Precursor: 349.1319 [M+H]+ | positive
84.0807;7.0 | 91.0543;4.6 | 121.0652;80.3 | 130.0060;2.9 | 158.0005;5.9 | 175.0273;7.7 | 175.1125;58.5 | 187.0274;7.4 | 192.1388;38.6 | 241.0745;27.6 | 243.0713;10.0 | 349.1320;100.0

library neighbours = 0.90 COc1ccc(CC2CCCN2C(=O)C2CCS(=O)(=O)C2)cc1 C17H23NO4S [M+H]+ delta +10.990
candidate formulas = C14H22FN2O5P (-1.2 ppm), C18H21ClN2O3 (+1.6 ppm), C11H23F3N4OS2 (-5.5 ppm), C11H24O12 (-6.2 ppm), C14H17FN8S (-10.0 ppm); 89 CHNOPSFCl formulas within 10 ppm
formula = C18H21ClN2O3
fragments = 192.1388 C12H18NO+, 175.1125 C12H15O+, 121.0652 C8H9O+
smiles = c1cccc(OC)c1CC1CCCN1C(=O)Cc1c(C)noc1Cl
instrument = Bruker timsTOF Pro 2
collision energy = 20 eV
ccs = 175.6
